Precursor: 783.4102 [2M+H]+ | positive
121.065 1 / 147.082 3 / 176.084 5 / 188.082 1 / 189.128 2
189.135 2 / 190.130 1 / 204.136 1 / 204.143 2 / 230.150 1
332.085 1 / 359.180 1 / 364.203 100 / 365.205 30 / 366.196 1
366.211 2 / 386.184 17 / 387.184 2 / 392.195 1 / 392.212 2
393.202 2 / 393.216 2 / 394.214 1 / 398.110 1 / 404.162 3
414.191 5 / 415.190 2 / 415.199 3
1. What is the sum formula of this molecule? C22H25N5O2
2. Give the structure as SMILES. COc1cccc(C2CCN(C(=O)Cn3nnc(-c4ccccc4)n3)C2(C)C)c1
3. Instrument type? Bruker timsTOF Pro 2
4. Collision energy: 40 eV
5. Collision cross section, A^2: 274.6
